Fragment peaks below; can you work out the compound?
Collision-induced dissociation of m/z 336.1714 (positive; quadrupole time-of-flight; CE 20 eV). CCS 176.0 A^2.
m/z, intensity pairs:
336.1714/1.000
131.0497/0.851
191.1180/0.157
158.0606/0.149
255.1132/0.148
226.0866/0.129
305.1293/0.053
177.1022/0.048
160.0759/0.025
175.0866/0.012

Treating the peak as [M+H]+ leaves a neutral of 336.1714 - 1.0073 = 335.1641 Da.
37 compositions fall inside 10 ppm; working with C20H21N3O2 (+2.2 ppm; RDBE 12).
Interpreting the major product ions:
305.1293 C19H17N2O2+, loss of methylamine (CH5N)
255.1132 C15H15N2O2+, loss of C5H7N
226.0866 C14H12NO2+, loss of C6H10N2
191.1180 C11H15N2O+, loss of C9H7NO
177.1022 C10H13N2O+, loss of C10H9NO
158.0606 C10H8NO+, loss of C10H14N2O
131.0497 C9H7O+, loss of C11H15N3O
Putative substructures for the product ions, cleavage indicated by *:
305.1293 *C(=O)CC(CNCc1coc2ccccc12)C(*)c1cccnc1
255.1132 *C1C(CNCc2coc3ccccc23)CC(=O)N1C
191.1180 *CC1CC(=O)N(C)C1c1cccnc1
177.1022 *C1CC(=O)N(C)C1c1cccnc1
Best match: (4S,5R)-4-({[(1-benzofuran-3-yl)methyl]amino}methyl)-1-methyl-5-(pyridin-3-yl)pyrrolidin-2-one (C20H21N3O2), SMILES CN1C(=O)CC(CNCc2coc3ccccc23)C1c1cccnc1
